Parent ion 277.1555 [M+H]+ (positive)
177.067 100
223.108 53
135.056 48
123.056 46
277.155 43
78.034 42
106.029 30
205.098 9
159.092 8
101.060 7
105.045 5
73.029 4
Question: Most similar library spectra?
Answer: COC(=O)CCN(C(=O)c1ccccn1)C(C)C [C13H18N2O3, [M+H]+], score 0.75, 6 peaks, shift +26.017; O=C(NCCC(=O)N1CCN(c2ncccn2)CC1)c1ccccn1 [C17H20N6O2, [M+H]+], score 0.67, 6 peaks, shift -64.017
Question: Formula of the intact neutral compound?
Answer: C15H20N2O3
Question: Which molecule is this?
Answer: ethyl 3-[N-(cyclopropylmethyl)-1-(pyridin-2-yl)formamido]propanoate
Question: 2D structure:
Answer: CCOC(=O)CCN(CC1CC1)C(=O)c1ccccn1
Question: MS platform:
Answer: Bruker timsTOF Pro 2
Question: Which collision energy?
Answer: stepped 20/40/60 eV
